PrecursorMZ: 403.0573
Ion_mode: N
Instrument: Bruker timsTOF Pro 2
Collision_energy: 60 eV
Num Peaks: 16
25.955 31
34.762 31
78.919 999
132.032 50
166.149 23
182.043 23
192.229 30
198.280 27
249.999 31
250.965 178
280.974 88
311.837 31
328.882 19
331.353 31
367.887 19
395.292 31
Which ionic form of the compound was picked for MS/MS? [M-H]-. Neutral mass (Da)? 404.0648. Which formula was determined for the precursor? C18H17BrFN4O-. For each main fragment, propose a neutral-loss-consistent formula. 280.974 C11H7BrFN2O-, 132.032 C7H4N2O-, 78.919 Br-. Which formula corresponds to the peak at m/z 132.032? C7H4N2O-. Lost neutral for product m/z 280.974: C7H10N2. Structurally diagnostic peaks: 78.919 = bromide. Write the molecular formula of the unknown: C18H18BrFN4O. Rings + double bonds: 11. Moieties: amide; benzene ring; indole; pyrrolidine; pyrazole; aryl fluoride; aryl bromide. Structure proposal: Cc1nn(C)cc1C1CCCN1C(=O)c1cc2c(F)cc(Br)cc2[nH]1.
